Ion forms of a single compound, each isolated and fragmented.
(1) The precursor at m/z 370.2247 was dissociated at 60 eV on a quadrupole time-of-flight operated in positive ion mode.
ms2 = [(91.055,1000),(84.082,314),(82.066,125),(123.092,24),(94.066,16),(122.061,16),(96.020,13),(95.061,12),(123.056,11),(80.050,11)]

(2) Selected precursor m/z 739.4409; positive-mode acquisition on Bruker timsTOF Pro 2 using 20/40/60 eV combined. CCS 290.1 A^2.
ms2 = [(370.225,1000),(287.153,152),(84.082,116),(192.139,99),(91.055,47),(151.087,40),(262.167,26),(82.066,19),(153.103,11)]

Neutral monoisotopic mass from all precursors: 369.2174 from 370.2247 as [M+H]+, 369.2168 from 739.4409 as [2M+H]+.
{"formula": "C20H27N5O2", "fragments": "from the [2M+H]+ precursor, 370.225 C20H28N5O2+, 192.139 C12H18NO+, 91.055 C7H7+, 84.082 C5H10N+", "smiles": "O=C(c1cn(C2CCNCC2)nn1)N1CCC(OCc2ccccc2)CC1", "name": "4-(benzyloxy)-1-[1-(piperidin-4-yl)-1H-1,2,3-triazole-4-carbonyl]piperidine"}
